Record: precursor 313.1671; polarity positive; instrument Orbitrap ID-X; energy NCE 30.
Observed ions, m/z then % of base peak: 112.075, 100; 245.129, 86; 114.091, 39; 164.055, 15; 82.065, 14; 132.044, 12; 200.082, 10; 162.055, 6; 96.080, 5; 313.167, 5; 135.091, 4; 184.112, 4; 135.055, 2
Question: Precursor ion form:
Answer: [M+H]+
Question: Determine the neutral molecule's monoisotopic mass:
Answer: 312.1586
Question: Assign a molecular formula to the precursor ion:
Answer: C17H21N4O2+
Question: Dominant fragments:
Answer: 245.129 C14H17N2O2+; 132.044 C8H6NO+; 114.091 C6H12NO+; 112.075 C6H10NO+; 82.065 C5H8N+
Question: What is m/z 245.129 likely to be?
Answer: C14H17N2O2+
Question: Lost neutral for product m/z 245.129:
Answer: C3H4N2
Question: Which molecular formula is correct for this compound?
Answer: C17H20N4O2
Question: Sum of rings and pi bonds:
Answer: 10
Question: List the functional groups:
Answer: urea, benzene ring, morpholine, pyrrolidine, pyrazole
Question: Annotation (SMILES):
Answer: O=C(Nc1cccc(Cn2cccn2)c1)N1C2CCC1COC2
